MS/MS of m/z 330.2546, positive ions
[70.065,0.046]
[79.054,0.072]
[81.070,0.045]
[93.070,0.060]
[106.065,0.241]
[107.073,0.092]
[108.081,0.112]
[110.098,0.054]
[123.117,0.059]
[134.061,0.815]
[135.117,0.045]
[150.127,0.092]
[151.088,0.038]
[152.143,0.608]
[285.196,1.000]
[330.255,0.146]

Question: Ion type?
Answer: [M+H]+
Question: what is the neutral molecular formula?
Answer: C20H31N3O
Question: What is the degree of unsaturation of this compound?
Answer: 7
Question: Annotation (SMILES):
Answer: Cc1ccc(CC(=O)N2CCC3(CCC(N(C)C)CC3)CC2)cn1
Question: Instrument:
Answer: Bruker timsTOF Pro 2
Question: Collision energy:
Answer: 40 eV
Question: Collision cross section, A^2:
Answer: 193.1
